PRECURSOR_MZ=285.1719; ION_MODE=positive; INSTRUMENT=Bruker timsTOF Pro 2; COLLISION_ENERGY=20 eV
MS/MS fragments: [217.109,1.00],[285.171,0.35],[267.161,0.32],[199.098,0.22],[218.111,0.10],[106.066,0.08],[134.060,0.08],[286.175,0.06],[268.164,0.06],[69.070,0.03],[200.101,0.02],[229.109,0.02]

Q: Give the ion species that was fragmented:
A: [M+H]+
Q: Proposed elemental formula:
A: C16H20N4O
Q: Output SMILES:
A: CCc1ccnc(C(=O)Nc2cnn(C(C)C3CC3)c2)c1
